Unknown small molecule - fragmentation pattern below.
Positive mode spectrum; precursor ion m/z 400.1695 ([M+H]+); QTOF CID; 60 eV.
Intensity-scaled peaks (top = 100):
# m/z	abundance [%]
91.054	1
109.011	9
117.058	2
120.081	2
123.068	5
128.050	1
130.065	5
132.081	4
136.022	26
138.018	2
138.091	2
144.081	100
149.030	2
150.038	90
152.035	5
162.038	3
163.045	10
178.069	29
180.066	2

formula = C21H25N3O3S
smiles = COc1ccc(C)cc1NC(=O)CNC(=O)CN1CCCSc2ccccc21
